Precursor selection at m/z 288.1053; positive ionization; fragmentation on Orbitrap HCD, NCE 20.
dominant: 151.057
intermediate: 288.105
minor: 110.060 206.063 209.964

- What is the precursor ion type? [M+H-H2O]+
- Monoisotopic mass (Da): 305.1086
- Deduce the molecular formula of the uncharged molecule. C16H19NO3S
- Calc. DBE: 8
- Give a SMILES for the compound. C(=O)(NCC(O)c1ccoc1)C1(c2cccs2)CCCC1
